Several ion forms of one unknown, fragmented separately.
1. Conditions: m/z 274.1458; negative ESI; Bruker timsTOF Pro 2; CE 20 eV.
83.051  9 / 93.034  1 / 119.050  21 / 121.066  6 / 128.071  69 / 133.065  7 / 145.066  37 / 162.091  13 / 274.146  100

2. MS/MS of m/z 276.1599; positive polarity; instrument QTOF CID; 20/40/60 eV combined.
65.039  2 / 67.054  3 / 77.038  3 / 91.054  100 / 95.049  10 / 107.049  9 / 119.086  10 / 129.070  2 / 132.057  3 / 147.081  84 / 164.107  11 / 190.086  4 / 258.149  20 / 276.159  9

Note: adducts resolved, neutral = 275.1531 from 274.1458 as [M-H]-, 275.1526 from 276.1599 as [M+H]+.
What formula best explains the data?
C16H21NO3
Note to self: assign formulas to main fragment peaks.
from the [M-H]- precursor, 162.091 C10H12NO-, 145.066 C10H9O-, 128.071 C6H10NO2-, 119.050 C8H7O-, 83.051 C5H7O-
Assigned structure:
C1(O)(C(=O)NC(C)C2COc3ccccc32)CCCC1
